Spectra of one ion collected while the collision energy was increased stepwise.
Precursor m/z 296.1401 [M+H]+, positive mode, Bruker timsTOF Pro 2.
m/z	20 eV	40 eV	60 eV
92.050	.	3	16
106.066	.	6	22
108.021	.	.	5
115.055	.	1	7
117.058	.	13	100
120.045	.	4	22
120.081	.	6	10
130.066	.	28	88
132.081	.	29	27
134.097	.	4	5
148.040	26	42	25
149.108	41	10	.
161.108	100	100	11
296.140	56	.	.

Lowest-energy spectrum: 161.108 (C10H13N2+) on top. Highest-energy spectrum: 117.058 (C8H7N+) on top.
- Propose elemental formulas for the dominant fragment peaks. 161.108 C10H13N2+, 149.108 C9H13N2+, 148.040 C8H6NO2+, 132.081 C9H10N+, 130.066 C9H8N+, 120.045 C7H6NO+, 117.058 C8H7N+, 106.066 C7H8N+
- Which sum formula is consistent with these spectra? C17H17N3O2
- Best-matching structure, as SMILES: Oc1ccc2nc(CN3CCC(c4cccnc4)C3)oc2c1
